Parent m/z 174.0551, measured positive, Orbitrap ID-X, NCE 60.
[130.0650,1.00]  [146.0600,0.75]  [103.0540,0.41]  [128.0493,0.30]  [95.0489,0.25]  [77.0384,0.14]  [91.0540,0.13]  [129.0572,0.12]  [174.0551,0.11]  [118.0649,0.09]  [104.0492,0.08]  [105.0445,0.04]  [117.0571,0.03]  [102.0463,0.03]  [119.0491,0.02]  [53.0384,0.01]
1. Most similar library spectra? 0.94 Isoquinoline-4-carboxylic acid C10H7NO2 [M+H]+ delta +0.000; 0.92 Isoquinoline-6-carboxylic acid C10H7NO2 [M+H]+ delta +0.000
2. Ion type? [M+H]+
3. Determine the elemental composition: C10H7NO2
4. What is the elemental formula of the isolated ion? C10H8NO2+
5. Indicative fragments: 77.0384 = phenyl
6. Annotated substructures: carboxylic acid, benzene ring, pyridine
7. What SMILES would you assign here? O=C(O)c1ccnc2ccccc12
8. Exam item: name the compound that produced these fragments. Quinoline-4-carboxylic acid
